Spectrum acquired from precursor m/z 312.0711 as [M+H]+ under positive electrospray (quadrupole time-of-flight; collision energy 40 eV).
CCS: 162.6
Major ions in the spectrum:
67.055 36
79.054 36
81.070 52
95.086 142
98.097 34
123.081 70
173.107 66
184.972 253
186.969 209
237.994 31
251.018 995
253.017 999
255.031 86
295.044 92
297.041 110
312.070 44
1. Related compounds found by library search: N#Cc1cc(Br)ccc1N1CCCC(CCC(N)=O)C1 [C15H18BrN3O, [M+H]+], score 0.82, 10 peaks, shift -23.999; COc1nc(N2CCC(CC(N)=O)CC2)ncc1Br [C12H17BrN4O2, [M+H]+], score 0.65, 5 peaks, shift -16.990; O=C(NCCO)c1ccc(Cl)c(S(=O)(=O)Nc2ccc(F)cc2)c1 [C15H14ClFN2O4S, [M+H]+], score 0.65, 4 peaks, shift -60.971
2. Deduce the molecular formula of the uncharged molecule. C13H18BrN3O
3. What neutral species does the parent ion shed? H3N (ammonia) to 295.044
4. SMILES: NC(=O)CCC1CCCN(c2cncc(Br)c2)C1
